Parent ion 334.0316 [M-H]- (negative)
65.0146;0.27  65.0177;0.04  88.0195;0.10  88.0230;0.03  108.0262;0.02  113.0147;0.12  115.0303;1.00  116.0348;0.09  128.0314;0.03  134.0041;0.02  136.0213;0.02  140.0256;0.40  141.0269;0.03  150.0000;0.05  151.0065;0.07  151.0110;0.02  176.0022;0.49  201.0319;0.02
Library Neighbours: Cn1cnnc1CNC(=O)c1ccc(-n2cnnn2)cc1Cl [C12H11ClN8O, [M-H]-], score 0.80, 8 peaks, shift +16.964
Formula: C14H8ClF2N5O
Smiles: O=C(Nc1ccc(F)cc1F)c1ccc(-n2cnnn2)cc1Cl
Instrument: Bruker timsTOF Pro 2
Collision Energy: 60 eV
Ccs: 172.6
